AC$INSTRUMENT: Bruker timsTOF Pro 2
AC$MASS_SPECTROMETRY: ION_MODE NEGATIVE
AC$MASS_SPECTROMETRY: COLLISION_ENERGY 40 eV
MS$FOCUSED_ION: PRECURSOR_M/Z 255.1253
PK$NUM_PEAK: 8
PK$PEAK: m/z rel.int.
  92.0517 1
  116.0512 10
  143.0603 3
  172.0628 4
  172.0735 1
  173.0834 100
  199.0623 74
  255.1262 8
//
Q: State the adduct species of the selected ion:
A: [M-H]-
Q: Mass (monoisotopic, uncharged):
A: 256.1324
Q: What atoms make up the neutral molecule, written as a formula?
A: C14H16N4O
Q: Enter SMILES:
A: Cc1cc(-c2cc(NC(=O)C3(C)CC3)[nH]n2)ccn1
